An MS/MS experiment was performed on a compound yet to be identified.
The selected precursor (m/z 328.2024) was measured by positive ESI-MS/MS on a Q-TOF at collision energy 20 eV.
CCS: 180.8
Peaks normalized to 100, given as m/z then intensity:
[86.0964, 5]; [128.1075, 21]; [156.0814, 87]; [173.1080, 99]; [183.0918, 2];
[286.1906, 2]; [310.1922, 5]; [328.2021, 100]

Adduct [M+H]+ -> M = 328.2024 - 1.0073 = 327.1951 Da
Within 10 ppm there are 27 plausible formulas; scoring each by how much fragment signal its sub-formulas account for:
C10H27FN7O2P +1.0 ppm, 98%
C19H25N3O2 +1.4 ppm, 98%
C15H21N9 +9.6 ppm, 88%
Tie-break: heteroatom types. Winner C19H25N3O2 (+1.4 ppm, RDBE 9); runner-up C10H27FN7O2P needs more element kinds.
Candidate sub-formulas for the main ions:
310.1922 C19H24N3O+, loss of water (H2O)
173.1080 C11H13N2+, loss of C8H13NO2
156.0814 C11H10N+, loss of C8H16N2O2
128.1075 C7H14NO+, loss of C12H12N2O
86.0964 C5H12N+, loss of C14H14N2O2
Explained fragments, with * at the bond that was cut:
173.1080 *NCCc1cccc2cccnc12
156.0814 *CCc1cccc2cccnc12
128.1075 *C(NC(C)=O)C(C)(C)C
86.0964 *NC(*)C(C)(C)C
Name: (2S)-2-acetamido-3,3-dimethyl-N-[2-(quinolin-8-yl)ethyl]butanamide; Formula: C19H25N3O2; SMILES: c1ccc2cccc(CCNC(=O)C(NC(C)=O)C(C)(C)C)c2n1
